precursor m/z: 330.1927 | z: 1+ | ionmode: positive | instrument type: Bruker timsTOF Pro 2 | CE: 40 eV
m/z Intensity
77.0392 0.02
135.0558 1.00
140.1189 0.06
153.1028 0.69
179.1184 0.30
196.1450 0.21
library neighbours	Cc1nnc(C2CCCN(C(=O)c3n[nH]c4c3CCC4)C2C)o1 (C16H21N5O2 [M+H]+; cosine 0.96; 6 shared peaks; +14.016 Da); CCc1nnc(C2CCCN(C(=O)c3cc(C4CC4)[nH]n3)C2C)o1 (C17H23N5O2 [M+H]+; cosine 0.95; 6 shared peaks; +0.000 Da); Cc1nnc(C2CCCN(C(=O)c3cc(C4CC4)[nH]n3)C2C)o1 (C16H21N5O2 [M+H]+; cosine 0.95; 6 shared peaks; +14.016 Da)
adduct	[M+H]+
formula	C17H23N5O2
fragments	196.1450 C10H18N3O+, 179.1184 C10H15N2O+, 153.1028 C8H13N2O+, 140.1189 C7H14N3+, 135.0558 C7H7N2O+
smiles	CCc1nnc(C2CCCN(C(=O)c3n[nH]c4c3CCC4)C2C)o1
name	(2S,3S)-1-{1H,4H,5H,6H-cyclopenta[c]pyrazole-3-carbonyl}-3-(5-ethyl-1,3,4-oxadiazol-2-yl)-2-methylpiperidine
